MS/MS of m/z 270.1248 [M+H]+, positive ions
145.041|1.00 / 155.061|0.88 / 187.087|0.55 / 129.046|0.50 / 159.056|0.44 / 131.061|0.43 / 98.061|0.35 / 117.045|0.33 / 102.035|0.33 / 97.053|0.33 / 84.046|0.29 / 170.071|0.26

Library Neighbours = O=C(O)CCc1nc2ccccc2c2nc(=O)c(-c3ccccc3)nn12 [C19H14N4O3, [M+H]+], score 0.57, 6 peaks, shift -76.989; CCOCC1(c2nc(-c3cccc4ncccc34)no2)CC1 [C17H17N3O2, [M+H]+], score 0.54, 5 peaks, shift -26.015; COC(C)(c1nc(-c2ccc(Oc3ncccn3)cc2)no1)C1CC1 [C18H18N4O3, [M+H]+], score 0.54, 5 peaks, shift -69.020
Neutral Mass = 269.1164
Formula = C15H15N3O2
Smiles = CCN(C(=O)c1oc(C)nc1C)c1ccc(C#N)cc1
Instrument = Bruker timsTOF Pro 2
Collision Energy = 40 eV
Ccs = 167.2
